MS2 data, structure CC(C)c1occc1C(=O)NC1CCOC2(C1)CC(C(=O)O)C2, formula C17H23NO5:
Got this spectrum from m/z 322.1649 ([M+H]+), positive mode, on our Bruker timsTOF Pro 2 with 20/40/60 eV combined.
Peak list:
moz = [77.0393, 79.0549, 81.0706, 91.0548, 93.0706, 94.0421, 109.0292, 109.0655, 121.0653, 122.0368, 137.0602, 151.0758, 154.0868, 192.1024, 304.1548, 322.1651]
abundance = [8, 8, 7, 8, 12, 3, 2, 4, 4, 3, 100, 4, 27, 4, 3, 6]
label = ["C6H5+", "C6H7+", "C6H9+", "C7H7+", "C7H9+", "C6H6O+", "C6H5O2+", "C7H9O+", "C8H9O+", "C7H6O2+", "C8H9O2+", "C9H11O2+", "C8H12NO2+", "C11H14NO2+", "C17H22NO4+", "C17H24NO5+"]
CCS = 180.0
